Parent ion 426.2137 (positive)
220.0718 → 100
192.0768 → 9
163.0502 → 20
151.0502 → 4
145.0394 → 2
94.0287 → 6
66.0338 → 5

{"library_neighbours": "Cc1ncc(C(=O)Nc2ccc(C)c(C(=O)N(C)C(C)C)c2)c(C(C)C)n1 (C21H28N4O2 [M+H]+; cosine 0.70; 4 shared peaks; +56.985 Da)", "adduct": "[M+H]+", "formula": "C22H27N5O4", "groups": "amide, tertiary amine, benzene ring, morpholine, pyrimidine", "smiles": "C1CN(CCc2ccc(NC(=O)c3cc4c(=O)n(C)c(=O)n(C)c4n3C)cc2)CCO1", "instrument": "Orbitrap ID-X", "collision_energy": "NCE 60"}
